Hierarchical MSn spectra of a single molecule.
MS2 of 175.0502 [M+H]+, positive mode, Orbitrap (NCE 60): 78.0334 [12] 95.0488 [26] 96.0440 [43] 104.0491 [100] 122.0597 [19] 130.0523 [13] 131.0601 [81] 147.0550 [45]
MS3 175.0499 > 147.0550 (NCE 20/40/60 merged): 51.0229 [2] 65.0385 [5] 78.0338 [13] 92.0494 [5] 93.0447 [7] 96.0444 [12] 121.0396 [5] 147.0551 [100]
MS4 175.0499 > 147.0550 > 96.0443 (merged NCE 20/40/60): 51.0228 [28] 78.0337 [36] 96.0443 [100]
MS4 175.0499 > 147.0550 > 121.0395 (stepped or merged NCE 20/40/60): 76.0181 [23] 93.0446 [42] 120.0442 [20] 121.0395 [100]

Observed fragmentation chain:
C9H7N2O2+ -(CO)-> C8H7N2O+ -(C3HN)-> C5H6NO+
C9H7N2O2+ -(CO)-> C8H7N2O+ -(C2H2)-> C6H5N2O+
FORMULA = C9H6N2O2
SMILES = O=C(O)c1ccnc2ncccc12
NAME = 1,8-naphthyridine-4-carboxylic acid
